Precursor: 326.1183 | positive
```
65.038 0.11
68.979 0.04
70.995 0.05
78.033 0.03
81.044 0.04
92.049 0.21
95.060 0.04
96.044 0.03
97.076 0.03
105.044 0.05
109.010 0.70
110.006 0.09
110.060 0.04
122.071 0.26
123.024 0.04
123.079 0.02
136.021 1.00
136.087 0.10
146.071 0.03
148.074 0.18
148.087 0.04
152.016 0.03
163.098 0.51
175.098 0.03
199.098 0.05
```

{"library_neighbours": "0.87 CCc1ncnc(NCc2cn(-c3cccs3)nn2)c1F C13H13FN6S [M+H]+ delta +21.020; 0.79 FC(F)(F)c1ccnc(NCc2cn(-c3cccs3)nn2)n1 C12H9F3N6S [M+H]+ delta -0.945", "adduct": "[M+H]+", "neutral_mass": "325.1110", "formula": "C15H15N7S", "fragments": "163.098 C8H11N4+, 148.087 C8H10N3+, 148.074 C7H8N4+", "smiles": "Cc1cc(NCc2cn(-c3cccs3)nn2)n2nc(C)cc2n1", "instrument": "Orbitrap ID-X", "collision_energy": "NCE 60%"}
